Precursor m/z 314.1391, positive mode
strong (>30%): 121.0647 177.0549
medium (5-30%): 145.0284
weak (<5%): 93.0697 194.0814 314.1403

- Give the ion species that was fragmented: [M+H]+
- Which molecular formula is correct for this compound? C18H19NO4
- SMILES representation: COc1cc(C=CC(=O)NCCc2ccc(O)cc2)ccc1O
- Name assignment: N-trans-Feruloyltyramine
- Detected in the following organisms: Piper nigrum, Tinospora crispa, among others
- Instrument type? Orbitrap ID-X
- Which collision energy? NCE 30
